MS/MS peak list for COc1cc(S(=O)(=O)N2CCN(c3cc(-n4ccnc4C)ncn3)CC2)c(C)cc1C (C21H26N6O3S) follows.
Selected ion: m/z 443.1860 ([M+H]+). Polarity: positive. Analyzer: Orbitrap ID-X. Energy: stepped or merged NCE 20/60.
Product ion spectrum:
s [over 30%]	443.1856 [C21H27N6O3S+]
m [5 to 30%]	202.1087 [C10H12N5+]	243.1353 [C12H15N6+]	189.1008 [C9H11N5+]	135.0790 [C7H9N3+]	162.0899 [C8H10N4+]	188.0930 [C9H10N5+]	83.0603 [C4H7N2+]	174.0901	160.0743 [C8H8N4+]	121.0634 [C6H7N3+]
w [up to 5%]	194.0798	109.0760	167.0689	200.0930 [C10H10N5+]	216.1244 [C11H14N5+]	215.1042 [C10H11N6+]	161.0821 [C8H9N4+]	107.0477 [C5H5N3+]	134.0586
